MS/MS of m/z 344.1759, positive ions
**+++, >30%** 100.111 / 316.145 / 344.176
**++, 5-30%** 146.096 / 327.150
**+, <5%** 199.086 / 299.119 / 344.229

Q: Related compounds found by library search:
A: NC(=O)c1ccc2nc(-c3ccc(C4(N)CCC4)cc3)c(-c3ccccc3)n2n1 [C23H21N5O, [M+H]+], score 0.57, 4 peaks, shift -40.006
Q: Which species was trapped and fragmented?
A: [M+H]+
Q: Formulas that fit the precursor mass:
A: C22H21N3O (+0.5 ppm), C14H31ClNO4P (+2.0 ppm), C10H24F2N7O2P (-3.2 ppm); 25 CHNOPSFCl formulas within 5 ppm
Q: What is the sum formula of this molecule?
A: C22H21N3O
Q: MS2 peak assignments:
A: 327.150 C22H19N2O+, 316.145 C20H18N3O+
Q: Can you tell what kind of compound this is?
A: Phenylpyridines
Q: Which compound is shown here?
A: AZD-26
Q: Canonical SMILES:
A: NC(=O)c1cnc(-c2ccc(C3(N)CCC3)cc2)c(-c2ccccc2)c1
Q: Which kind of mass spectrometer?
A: Orbitrap ID-X
Q: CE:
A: NCE 20
